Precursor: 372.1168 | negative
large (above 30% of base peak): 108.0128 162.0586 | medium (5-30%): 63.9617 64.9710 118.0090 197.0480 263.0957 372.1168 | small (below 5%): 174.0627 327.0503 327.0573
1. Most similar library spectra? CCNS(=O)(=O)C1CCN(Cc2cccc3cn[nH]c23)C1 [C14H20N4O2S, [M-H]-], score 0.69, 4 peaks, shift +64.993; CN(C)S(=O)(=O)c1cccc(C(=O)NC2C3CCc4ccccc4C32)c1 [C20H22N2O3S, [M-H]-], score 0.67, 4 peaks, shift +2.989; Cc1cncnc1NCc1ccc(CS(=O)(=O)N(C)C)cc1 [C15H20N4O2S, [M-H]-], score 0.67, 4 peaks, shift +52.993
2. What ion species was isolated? [M-H]-
3. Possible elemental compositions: C16H24ClN3O3S (+3.7 ppm), C9H18F3N9O2S (-4.2 ppm), C19H20ClF4N (+5.5 ppm), C13H20ClN7O4 (-6.6 ppm); 100 CHNOPSFCl formulas within 10 ppm
4. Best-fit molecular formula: C16H24ClN3O3S
5. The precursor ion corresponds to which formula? C16H23ClN3O3S-
6. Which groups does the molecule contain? sulfonamide; urea; benzene ring; piperidine; aryl chloride
7. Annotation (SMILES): CN(C)S(=O)(=O)C1CCCN(C(=O)NCCc2cccc(Cl)c2)C1
8. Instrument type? Bruker timsTOF Pro 2
9. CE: stepped 20/40/60 eV
10. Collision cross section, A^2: 184.5
